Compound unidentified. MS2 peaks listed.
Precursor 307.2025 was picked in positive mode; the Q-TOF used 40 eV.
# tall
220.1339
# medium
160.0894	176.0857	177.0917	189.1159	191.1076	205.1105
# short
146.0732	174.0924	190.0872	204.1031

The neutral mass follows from [M+H]+ as 307.2025 - 1.0073 = 306.1952 Da.
Exam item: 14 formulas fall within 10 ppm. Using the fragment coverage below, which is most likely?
C17H26N2O3 +2.9 ppm, 94%
C12H27ClN6O +5.7 ppm, 91%
C10H23FN8O2 +7.9 ppm, 94%
Candidate C17H26N2O3 preferred (+2.9 ppm, RDBE 6); candidates such as C10H23FN8O2 achieve the same coverage only with more heteroatom kinds.
Consistent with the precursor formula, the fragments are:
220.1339 C13H18NO2+, loss of C4H9NO
191.1076 C12H15O2+, loss of C5H12N2O
177.0917 C11H13O2+, loss of C6H14N2O
176.0857 C11H12O2+, loss of C6H15N2O
160.0894 C11H12O+, loss of C6H15N2O2
Interpreted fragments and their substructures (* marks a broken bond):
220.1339 *CN1CCc2cc(OC)c(OC)cc2CC1
191.1076 *CCc1cc(OC)c(OC)cc1CC*
The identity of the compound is CCNC(=O)CCN1CCc2cc(OC)c(OC)cc2CC1, formula C17H26N2O3.
